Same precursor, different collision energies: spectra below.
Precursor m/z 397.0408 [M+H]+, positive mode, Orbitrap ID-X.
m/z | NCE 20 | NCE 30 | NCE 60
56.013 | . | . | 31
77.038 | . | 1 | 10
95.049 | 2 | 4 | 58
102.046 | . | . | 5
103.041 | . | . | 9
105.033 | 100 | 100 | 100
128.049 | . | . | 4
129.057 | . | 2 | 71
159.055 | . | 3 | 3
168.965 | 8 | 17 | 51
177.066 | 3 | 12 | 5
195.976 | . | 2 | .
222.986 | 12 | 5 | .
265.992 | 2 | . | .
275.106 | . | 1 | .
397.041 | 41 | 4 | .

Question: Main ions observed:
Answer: 168.965 C7H6Br+, 77.038 C6H5+
Question: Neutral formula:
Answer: C17H13BrN6O
Question: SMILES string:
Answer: Brc1ccccc1Cc1nnn(Cc2noc(-c3ccccc3)n2)n1
